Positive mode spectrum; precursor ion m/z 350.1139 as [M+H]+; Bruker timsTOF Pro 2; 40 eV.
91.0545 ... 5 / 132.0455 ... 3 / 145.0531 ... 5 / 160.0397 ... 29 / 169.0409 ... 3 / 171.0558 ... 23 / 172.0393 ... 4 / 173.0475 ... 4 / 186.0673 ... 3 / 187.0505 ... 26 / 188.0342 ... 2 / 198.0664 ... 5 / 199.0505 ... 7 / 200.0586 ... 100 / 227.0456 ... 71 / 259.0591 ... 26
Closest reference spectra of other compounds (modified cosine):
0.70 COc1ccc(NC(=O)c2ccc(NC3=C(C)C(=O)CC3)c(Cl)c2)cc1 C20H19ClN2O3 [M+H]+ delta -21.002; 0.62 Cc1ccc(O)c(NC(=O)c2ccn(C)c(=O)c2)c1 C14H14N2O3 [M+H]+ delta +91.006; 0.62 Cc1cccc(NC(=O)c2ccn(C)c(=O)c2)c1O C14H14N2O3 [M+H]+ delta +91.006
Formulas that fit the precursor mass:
C19H15N3O4 (+1.1 ppm), C11H25ClFN3O2S2 (+1.6 ppm), C13H21Cl2N5O2 (-1.7 ppm), C16H16FN3O5 (-2.2 ppm), C10H24ClN3O6S (-2.3 ppm); 88 CHNOPSFCl formulas within 10 ppm
So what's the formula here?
C19H15N3O4
Best-matching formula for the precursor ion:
C19H16N3O4+
Major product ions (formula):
259.0591 C12H9N3O4+; 227.0456 C12H7N2O3+; 200.0586 C11H8N2O2+; 199.0505 C11H7N2O2+; 187.0505 C10H7N2O2+; 171.0558 C10H7N2O+; 145.0531 C9H7NO+; 91.0545 C7H7+
Diagnostic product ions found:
91.0545 = benzyl/tropylium
Structural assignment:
O=C(Cn1cnc2c(oc3ccccc32)c1=O)NOCc1ccccc1
